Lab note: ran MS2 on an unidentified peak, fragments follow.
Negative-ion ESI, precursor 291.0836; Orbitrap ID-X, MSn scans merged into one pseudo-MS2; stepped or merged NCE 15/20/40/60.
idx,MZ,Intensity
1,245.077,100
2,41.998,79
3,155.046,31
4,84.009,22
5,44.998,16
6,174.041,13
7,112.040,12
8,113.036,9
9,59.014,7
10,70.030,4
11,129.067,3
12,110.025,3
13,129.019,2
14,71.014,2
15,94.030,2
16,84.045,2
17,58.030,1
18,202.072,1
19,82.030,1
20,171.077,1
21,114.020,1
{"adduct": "[M+HCOO]-", "formula": "C9H14N2O6", "smiles": "O=C1CCN(C2OC(CO)C(O)C2O)C(=O)N1", "name": "5,6-Dihydrouridine"}
